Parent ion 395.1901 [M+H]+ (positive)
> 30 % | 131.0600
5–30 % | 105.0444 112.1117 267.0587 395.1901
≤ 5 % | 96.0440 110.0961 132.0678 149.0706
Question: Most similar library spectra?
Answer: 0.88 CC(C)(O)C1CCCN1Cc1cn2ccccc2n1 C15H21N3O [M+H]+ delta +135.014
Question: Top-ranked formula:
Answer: C22H26N4OS
Question: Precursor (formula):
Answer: C22H27N4OS+
Question: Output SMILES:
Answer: CN1CCC(CNC(=O)c2ccccc2SCc2cn3ccccc3n2)CC1
Question: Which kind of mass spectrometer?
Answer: Orbitrap ID-X
Question: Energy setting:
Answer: stepped or merged NCE 20/45/60
